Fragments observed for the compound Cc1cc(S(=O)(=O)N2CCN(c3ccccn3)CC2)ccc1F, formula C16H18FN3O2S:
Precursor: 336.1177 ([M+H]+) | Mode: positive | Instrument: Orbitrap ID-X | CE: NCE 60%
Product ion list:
[
94.0522 ... 32 C5H6N2+;
95.0600 ... 999 C5H7N2+;
96.0440 ... 29;
107.0600 ... 85 C6H7N2+;
108.0678 ... 32 C6H8N2+;
119.0600 ... 38 C7H7N2+;
121.0756 ... 69 C7H9N2+;
133.0756 ... 24 C8H9N2+
]
